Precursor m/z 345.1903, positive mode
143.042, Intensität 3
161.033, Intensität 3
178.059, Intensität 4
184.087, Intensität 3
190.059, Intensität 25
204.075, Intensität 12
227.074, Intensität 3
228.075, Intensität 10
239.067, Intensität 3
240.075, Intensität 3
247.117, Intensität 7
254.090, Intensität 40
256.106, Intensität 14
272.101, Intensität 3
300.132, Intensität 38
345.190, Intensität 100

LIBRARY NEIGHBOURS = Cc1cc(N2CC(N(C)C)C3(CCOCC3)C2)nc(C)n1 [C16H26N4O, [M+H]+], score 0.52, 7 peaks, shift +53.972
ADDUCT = [M+H]+
NEUTRAL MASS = 344.1824
CANDIDATE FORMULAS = C11H21FN10O2 (-0.8 ppm), C16H23F3N4O (+1.8 ppm), C13H25ClN8O (-2.8 ppm), C10H25FN6O6 (+3.1 ppm), C9H20F4N10 (+6.3 ppm); 44 CHNOPSFCl formulas within 10 ppm
FORMULA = C16H23F3N4O
RDBE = 6
SMILES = Cc1cc(C(F)(F)F)nc(N2CC(N(C)C)C3(CCOCC3)C2)n1
NAME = N,N-dimethyl-2-[4-methyl-6-(trifluoromethyl)pyrimidin-2-yl]-8-oxa-2-azaspiro[4.5]decan-4-amine
INSTRUMENT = Bruker timsTOF Pro 2
COLLISION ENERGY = stepped 20/40/60 eV
CCS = 182.7
